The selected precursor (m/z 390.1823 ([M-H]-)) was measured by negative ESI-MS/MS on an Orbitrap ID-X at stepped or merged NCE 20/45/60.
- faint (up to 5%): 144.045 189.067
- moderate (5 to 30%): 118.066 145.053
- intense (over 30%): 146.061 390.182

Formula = C23H25N3O3
Smiles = C1CN(C(=O)c2ccc(C)cc2)CCC1NC(=O)Cc1ccc2c(c1)NC(=O)C2
